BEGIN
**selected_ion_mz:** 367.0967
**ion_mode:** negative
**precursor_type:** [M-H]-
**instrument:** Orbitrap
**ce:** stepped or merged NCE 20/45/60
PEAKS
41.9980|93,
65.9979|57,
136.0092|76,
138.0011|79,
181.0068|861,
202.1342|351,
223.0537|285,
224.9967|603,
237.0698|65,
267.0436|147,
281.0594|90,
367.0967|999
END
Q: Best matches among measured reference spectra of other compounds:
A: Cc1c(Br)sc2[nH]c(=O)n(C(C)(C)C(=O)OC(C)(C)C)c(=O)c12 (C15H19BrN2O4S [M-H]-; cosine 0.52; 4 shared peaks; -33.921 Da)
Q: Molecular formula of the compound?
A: C16H20N2O6S
Q: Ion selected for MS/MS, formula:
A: C16H19N2O6S-
Q: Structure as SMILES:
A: OC(=O)c1sc2[nH]c(=O)n(C(C)(C)C(=O)OC(C)(C)C)c(=O)c2c1C
